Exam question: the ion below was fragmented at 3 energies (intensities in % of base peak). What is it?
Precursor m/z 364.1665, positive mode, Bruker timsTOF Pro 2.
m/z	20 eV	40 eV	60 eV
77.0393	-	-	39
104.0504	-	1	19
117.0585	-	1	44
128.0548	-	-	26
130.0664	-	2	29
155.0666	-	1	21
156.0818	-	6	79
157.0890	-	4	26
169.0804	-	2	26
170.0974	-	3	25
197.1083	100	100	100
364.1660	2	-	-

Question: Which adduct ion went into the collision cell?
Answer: [M+H]+
Question: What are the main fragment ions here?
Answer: 197.1083 C13H13N2+; 104.0504 C7H6N+; 77.0393 C6H5+
Question: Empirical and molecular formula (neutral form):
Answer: C21H21N3O3
Question: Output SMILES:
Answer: COc1cccc(C(N)=O)c1OCc1nn(-c2ccccc2)c2c1CCC2
